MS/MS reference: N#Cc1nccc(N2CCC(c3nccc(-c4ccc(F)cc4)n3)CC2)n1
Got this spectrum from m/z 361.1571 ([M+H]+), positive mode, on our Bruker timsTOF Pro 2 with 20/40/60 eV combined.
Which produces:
361.1592 100 [C20H18FN6+], 241.1146 35 [C15H14FN2+], 225.0832 15 [C14H10FN2+], 212.0756 14 [C13H9FN2+], 213.0829 11 [C13H10FN2+], 226.0906 10 [C14H11FN2+], 121.0460 4, 229.1144 4 [C14H14FN2+], 215.0987 3 [C13H12FN2+], 133.0509 3 [C6H5N4+], 239.0989 3 [C15H12FN2+], 211.0675 2 [C13H8FN2+]
Collision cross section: 188.6
